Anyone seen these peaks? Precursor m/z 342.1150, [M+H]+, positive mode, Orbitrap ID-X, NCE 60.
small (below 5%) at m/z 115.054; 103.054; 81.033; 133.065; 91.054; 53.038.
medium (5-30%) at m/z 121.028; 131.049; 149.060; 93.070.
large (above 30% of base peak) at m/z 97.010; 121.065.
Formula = C19H19NO3S
Smiles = CCOc1ccccc1C(=O)N(Cc1ccoc1)Cc1cccs1
